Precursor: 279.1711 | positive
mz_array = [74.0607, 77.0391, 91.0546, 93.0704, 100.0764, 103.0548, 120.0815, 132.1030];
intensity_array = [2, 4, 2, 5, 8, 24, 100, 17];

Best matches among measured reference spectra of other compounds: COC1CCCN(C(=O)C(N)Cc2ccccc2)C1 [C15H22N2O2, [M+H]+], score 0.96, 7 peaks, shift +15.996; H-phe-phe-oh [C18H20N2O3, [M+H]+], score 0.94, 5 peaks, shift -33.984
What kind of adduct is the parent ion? [M+H]+
Which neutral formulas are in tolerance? C8H22N8OS (+0.3 ppm), C15H22N2O3 (+2.8 ppm), C14H27ClO3 (-3.8 ppm), C10H23ClN6O (+5.9 ppm), C8H19FN8O2 (+8.4 ppm); 13 CHNOPSFCl formulas within 10 ppm
Identify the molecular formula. C15H22N2O3
Structure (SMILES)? c1cccc(CC(N)C(=O)N2CCOC(COC)C2)c1
Instrument: Bruker timsTOF Pro 2
Which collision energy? 40 eV
CCS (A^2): 167.5
